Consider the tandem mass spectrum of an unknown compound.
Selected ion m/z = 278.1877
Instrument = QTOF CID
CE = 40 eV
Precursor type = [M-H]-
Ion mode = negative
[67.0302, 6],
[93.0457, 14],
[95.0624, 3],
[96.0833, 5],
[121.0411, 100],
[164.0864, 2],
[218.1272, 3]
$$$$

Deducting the [M-H]- adduct from the precursor gives 278.1877 + 1.0073 = 279.1950 Da.
Formula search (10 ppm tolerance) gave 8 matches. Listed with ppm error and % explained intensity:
C15H25N3O2 +1.1 ppm, 96%
C8H25N9S -1.4 ppm, 87%
C10H26ClN7 +4.1 ppm, 79%
C13H30NO3P -4.8 ppm, 98%
C14H30ClNO2 -5.5 ppm, 88%
Candidate C15H25N3O2 preferred (+1.1 ppm, RDBE 5); candidates such as C13H30NO3P achieve the same coverage only with more heteroatom kinds.
Major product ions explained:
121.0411 C6H5N2O-, loss of C9H19NO
96.0833 C6H10N-, loss of C9H14N2O2
93.0457 C5H5N2-, loss of C10H19NO2
67.0302 C3H3N2-, loss of C12H21NO2
Our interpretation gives N-[2,2-dimethyl-3-(propan-2-yloxy)cyclobutyl]-3-(1H-imidazol-4-yl)propanamide (C15H25N3O2): CC(C)OC1CC(NC(=O)CCc2c[nH]cn2)C1(C)C
